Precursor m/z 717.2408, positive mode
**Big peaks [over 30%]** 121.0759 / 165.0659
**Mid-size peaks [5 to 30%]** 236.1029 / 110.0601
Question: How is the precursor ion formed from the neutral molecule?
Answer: [M]+
Question: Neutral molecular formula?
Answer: C35H35F2N8O5S+
Question: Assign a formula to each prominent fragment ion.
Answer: 236.1029 C11H14N3O3+, 165.0659 C8H9N2O2+, 121.0759 C7H9N2+, 110.0601 C6H8NO+
Question: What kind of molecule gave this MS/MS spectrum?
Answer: Amino acids, peptides, and analogues
Question: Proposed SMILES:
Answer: CNCC(=O)OCc1cccnc1N(C)C(=O)OC(C)[n+]1cnn(CC(O)(c2cc(F)ccc2F)C(C)c2nc(-c3ccc(C#N)cc3)cs2)c1
Question: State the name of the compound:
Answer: Isavuconazonium
Question: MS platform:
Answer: Orbitrap ID-X
Question: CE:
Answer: NCE 20/30/60 merged
